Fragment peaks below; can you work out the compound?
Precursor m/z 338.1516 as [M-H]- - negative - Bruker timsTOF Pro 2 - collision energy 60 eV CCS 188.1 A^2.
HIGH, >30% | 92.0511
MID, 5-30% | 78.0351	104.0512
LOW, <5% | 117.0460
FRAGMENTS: 104.0512 C7H6N-; 92.0511 C6H6N-; 78.0351 C5H4N-
FORMULA: C19H21N3O3
SMILES: O=C(NC(Cc1ccncc1)C(=O)O)c1cccc(N2CCCC2)c1
